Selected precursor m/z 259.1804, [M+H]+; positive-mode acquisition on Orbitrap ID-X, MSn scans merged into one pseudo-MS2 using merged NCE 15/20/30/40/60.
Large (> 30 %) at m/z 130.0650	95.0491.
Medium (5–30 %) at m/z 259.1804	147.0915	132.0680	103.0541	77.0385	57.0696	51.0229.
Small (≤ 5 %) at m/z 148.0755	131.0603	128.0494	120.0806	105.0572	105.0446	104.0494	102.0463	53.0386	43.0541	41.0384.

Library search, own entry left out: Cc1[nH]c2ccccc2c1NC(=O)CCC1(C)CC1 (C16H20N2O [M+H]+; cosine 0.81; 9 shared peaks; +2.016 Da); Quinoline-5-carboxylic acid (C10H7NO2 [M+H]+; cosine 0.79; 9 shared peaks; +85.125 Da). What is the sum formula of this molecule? C16H22N2O. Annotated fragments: 147.0915 C9H11N2+, 132.0680 C8H8N2+, 130.0650 C9H8N+, 128.0494 C9H6N+, 95.0491 C6H7O+, 77.0385 C6H5+, 57.0696 C4H9+. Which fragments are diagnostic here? 77.0385 = phenyl; 57.0696 = butyl cation. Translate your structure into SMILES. Cc1[nH]c2ccccc2c1NC(=O)CCC(C)(C)C.
